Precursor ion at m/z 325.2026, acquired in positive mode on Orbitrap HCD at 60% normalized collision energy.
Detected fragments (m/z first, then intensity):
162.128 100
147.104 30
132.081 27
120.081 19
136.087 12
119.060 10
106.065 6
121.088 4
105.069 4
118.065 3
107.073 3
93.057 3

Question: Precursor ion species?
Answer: [M+H]+
Question: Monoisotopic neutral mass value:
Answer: 324.1950
Question: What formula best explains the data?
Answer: C19H24N4O
Question: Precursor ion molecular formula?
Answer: C19H25N4O+
Question: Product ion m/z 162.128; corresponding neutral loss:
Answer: C8H9N3O
Question: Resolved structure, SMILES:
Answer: CCC(Nc1ccc(C)cc1C)C(=O)NN=Cc1cccc(C)n1
